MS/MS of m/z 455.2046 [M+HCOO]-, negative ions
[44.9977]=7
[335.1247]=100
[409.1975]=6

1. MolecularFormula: C21H26N6O3
2. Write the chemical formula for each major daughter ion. 409.1975 C21H25N6O3-, 335.1247 C17H15N6O2-, 44.9977 CHO2-
3. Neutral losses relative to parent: CH2O2 (formic acid from the adduct) to 409.1975
4. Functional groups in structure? amide, carbamate, benzene ring, imidazole
5. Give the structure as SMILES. c1cc(NCCN(C)C(=O)OC(C)(C)C)nn2c(-c3ccc(C(N)=O)cc3)cnc12
6. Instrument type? Orbitrap ID-X
7. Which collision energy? NCE 20%
